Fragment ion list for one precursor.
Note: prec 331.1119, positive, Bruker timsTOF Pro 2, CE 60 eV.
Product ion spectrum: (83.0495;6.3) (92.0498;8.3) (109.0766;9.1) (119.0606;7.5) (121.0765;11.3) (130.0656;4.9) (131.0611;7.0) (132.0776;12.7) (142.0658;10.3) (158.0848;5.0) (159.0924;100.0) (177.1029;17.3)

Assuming [M+H]+, subtracting the adduct gives 331.1119 - 1.0073 = 330.1046 Da for the neutral.
formula_candidates=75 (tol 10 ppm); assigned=C17H18N2O3S; error=+2.5 ppm; rdbe=10
Product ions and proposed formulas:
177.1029 C10H13N2O+, loss of C7H6O2S
159.0924 C10H11N2+, loss of C7H8O3S
158.0848 C10H10N2+, loss of C7H9O3S
142.0658 C10H8N+, loss of C7H11NO3S
131.0611 C8H7N2+, loss of C9H12O3S
121.0765 C7H9N2+, loss of C10H10O3S
119.0606 C7H7N2+, loss of C10H12O3S
92.0498 C6H6N+, loss of C11H13NO3S
83.0495 C5H7O+, loss of C12H12N2O2S
Fragmentation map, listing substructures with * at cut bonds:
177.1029 *Nc1ccccc1N1CCCC1=O
92.0498 *Nc1ccccc1*
83.0495 *c1ccoc1C
Our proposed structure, Cc1occc1SCC(=O)Nc1ccccc1N1CCCC1=O, matches the formula C17H18N2O3S.
